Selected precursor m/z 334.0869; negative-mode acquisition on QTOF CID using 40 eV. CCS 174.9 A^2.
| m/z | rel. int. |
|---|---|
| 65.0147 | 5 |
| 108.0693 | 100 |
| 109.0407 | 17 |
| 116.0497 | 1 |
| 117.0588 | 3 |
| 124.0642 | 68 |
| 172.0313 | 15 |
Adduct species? [M-H]-
What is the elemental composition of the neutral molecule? C15H17N3O4S
RDBE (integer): 9
Propose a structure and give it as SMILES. CC(C)c1nc(S(=O)(=O)N2CCc3cc(C(=O)O)ccc32)c[nH]1
